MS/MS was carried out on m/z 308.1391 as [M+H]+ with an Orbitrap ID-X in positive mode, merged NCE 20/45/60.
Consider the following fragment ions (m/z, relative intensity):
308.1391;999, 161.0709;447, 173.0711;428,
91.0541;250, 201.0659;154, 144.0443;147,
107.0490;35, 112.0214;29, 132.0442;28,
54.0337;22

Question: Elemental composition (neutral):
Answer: C18H17N3O2
Question: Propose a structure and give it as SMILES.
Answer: Cc1nc(OCC(=O)NCc2ccccc2)c2ccccc2n1
